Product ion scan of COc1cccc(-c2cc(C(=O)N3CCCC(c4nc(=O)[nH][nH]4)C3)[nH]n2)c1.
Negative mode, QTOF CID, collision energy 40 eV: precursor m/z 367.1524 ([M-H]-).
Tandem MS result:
Intense: [167.0940, 173.0719, 216.0780]
Moderate: [158.0476, 150.0663, 138.0667, 228.0787, 296.1395, 118.0291, 198.0671]
Faint: [339.1463, 311.1498]
CCS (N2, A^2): 194.5
